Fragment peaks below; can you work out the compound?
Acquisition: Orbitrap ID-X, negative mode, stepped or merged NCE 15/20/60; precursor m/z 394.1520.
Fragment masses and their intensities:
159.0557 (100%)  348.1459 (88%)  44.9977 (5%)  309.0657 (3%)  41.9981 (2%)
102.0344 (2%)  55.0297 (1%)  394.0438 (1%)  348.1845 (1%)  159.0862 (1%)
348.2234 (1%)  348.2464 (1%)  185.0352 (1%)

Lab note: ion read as [M+HCOO]-, so M = 394.1520 - 44.9982 = 349.1538 Da.
Mass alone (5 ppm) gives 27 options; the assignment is C19H19N5O2, error -0.2 ppm, RDBE 13.
Taking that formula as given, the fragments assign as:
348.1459 C19H18N5O2-, loss of formic acid from the adduct (CH2O2)
159.0557 C9H7N2O-, loss of C11H13N3O3
Taken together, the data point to O=C(Cc1n[nH]c(=O)c2ccccc12)NC1CCN(c2ccccn2)C1 (C19H19N5O2).
